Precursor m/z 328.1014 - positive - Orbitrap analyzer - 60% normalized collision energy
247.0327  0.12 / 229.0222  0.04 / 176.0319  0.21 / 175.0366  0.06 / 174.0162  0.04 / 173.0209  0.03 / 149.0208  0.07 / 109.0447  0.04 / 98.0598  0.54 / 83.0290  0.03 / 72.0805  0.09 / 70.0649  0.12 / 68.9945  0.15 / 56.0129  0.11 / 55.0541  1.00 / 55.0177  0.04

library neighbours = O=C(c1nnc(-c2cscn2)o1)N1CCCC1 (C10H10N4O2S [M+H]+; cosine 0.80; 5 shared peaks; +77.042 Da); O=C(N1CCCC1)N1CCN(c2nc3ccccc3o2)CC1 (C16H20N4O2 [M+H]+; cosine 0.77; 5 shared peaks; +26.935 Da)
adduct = [M+H]+
neutral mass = 327.0943
candidate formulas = C13H12F3N5O2 (-0.6 ppm), C9H19FN5O3PS (+3.4 ppm), C10H22ClN5OS2 (-4.0 ppm); 31 CHNOPSFCl formulas within 5 ppm
formula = C13H12F3N5O2
precursor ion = C13H13F3N5O2+
fragments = 98.0598 C5H8NO+, 68.9945 CF3+, 55.0541 C4H7+
smiles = O=C(c1nnn(-c2ccc(OC(F)(F)F)cc2)n1)N1CCCC1
